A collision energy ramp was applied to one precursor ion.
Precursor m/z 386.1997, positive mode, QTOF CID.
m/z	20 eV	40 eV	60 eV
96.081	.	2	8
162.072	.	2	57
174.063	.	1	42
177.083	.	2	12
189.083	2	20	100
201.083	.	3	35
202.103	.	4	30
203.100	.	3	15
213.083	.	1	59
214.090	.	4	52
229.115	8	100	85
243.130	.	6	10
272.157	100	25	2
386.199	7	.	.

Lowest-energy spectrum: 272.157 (C16H19FN3+) on top. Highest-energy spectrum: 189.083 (C11H10FN2+) on top.
1. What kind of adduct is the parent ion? [M+H]+
2. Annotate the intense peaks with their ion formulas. 272.157 C16H19FN3+, 243.130 C15H16FN2+, 229.115 C14H14FN2+, 214.090 C13H11FN2+, 213.083 C13H10FN2+, 203.100 C12H12FN2+, 202.103 C13H13FN+, 201.083 C12H10FN2+
3. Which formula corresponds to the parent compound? C20H24FN5O2
4. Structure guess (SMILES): COCc1noc(CN2Cc3cnn(-c4ccccc4F)c3CC(C)(C)C2)n1
